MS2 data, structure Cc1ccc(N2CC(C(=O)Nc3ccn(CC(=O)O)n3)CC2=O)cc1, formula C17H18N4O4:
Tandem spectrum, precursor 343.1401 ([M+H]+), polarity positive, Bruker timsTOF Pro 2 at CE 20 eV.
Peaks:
mz: [224.0671,120.0812,178.0616,343.1409,142.0616,202.0866,196.0725]
y: [100,56,10,8,5,3,3]
assignment: ["C9H10N3O4+","C8H10N+","C8H8N3O2+","C17H19N4O4+","C5H8N3O2+","C12H12NO2+","C8H10N3O3+"]
CCS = 182.9
